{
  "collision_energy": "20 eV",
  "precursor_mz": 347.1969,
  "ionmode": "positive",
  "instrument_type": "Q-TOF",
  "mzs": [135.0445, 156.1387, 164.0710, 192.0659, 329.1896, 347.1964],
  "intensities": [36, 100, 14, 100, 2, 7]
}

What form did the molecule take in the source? [M+H]+. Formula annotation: C19H26N2O4. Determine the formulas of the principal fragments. 192.0659 C10H10NO3+, 156.1387 C9H18NO+, 135.0445 C8H7O2+. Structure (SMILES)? C1N(C(=O)CNC(=O)c2ccccc2OC)CCOC12CCCCC2. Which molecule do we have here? 2-methoxy-N-(2-{1-oxa-4-azaspiro[5.5]undecan-4-yl}-2-oxoethyl)benzamide.
